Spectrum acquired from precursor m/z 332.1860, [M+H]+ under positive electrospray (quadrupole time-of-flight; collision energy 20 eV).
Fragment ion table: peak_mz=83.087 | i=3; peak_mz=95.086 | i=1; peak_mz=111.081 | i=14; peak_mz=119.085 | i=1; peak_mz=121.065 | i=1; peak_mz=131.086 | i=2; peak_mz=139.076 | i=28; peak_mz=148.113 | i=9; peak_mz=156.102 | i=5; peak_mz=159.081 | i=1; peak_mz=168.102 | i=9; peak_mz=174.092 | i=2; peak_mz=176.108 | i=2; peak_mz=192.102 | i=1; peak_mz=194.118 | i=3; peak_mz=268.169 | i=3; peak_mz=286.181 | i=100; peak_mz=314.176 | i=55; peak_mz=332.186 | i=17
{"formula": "C19H25NO4", "fragments": "314.176 C19H24NO3+, 286.181 C18H24NO2+, 268.169 C18H22NO+, 168.102 C9H14NO2+, 156.102 C8H14NO2+, 148.113 C10H14N+, 139.076 C8H11O2+, 111.081 C7H11O+", "smiles": "CCC(CNC(=O)C12CCCC1OCC2)(C(=O)O)c1ccccc1", "name": "rac-2-({[(3aR,6aS)-hexahydro-2H-cyclopenta[b]furan-3a-yl]formamido}methyl)-2-phenylbutanoic acid"}
